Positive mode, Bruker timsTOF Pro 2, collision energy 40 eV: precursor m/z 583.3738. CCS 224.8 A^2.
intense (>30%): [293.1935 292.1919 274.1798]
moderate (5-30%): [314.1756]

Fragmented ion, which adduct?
[2M+H]+
What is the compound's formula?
C17H25NO3
Formula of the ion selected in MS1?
C34H51N2O6+
Top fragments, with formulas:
292.1919 C17H26NO3+, 274.1798 C17H24NO2+
Hydrogen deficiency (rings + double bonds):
6
Give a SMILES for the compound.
Cc1coc(C)c1C(=O)N1CCCC1C1CCCCC1O
